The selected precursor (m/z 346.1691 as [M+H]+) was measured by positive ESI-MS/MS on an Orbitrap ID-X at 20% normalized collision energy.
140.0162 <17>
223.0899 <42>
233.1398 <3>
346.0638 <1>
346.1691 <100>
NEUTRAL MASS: 345.1623
FORMULA: C17H23N5OS
PRECURSOR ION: C17H24N5OS+
FRAGMENTS: 233.1398 C12H17N4O+, 223.0899 C11H15N2OS+, 140.0162 C6H6NOS+
GROUPS: amide, piperidine, thiazole, pyrimidine
SMILES: O=C(c1sc(C)nc1C)N1CCCC(N(C)c2ncc(C)cn2)C1
NAME: N-[1-(2,4-dimethyl-1,3-thiazole-5-carbonyl)piperidin-3-yl]-N,5-dimethylpyrimidin-2-amine
